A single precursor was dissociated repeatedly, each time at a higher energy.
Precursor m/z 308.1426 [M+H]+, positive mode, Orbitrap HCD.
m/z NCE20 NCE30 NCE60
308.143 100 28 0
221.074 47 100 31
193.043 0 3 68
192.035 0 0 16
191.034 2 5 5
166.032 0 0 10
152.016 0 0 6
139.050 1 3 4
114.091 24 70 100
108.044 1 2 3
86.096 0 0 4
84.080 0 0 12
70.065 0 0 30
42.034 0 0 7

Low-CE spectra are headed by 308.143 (C15H22N3O2S+); high-CE spectra are headed by 114.091 (C6H12NO+).
{"fragments": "221.074 C11H13N2OS+; 193.043 C9H9N2OS+; 192.035 C9H8N2OS+; 114.091 C6H12NO+; 84.080 C5H10N+; 70.065 C4H8N+", "formula": "C15H21N3O2S", "smiles": "CCOc1ccc2nc(NCCN3CCOCC3)sc2c1", "name": "6-ethoxy-N-(2-morpholinoethyl)benzo[d]thiazol-2-amine"}
